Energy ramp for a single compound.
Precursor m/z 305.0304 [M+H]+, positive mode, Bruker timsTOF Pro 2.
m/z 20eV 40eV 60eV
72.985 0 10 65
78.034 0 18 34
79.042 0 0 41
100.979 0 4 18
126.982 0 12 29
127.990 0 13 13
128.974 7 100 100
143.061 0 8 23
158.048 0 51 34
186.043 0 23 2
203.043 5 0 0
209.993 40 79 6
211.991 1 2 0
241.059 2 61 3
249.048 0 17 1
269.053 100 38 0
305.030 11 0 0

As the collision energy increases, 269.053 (C12H8F3N2O2+) gives way to 128.974 (C5H2ClO2+) as the dominant ion.
Question: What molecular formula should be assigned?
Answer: C12H8ClF3N2O2
Question: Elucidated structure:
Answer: O=C(c1ccc(Cl)o1)N(CC(F)(F)F)c1ccccn1
Question: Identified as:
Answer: 5-chloro-N-(pyridin-2-yl)-N-(2,2,2-trifluoroethyl)furan-2-carboxamide
